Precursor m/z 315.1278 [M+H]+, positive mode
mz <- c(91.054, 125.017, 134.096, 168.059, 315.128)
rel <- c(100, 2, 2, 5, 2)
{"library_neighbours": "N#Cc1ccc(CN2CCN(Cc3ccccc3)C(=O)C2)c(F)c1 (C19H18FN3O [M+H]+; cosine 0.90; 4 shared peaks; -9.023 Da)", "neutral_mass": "314.1201", "candidate_formulas": "C17H24Cl2O (+0.3 ppm), C16H24ClO2P (+0.9 ppm), C16H18N4OS (+1.2 ppm), C11H22O10 (-2.5 ppm); 21 CHNOPSFCl formulas within 5 ppm", "formula": "C16H18N4OS", "precursor_ion": "C16H19N4OS+", "fragments": "168.059 C7H10N3S+; 91.054 C7H7+", "groups": "lactam; benzene ring; piperazine", "smiles": "O=C1CN(c2nnc(C3CC3)s2)CCN1Cc1ccccc1", "instrument": "Orbitrap ID-X", "collision_energy": "NCE 45%"}
